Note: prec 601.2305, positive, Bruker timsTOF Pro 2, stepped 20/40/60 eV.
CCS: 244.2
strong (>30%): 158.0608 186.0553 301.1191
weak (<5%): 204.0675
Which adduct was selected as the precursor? [2M+H]+. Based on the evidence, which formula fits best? C16H16N2O4. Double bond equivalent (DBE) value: 10. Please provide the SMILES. Cc1c(C(=O)NC2CC(C(=O)O)C2)[nH]c(=O)c2ccccc12.
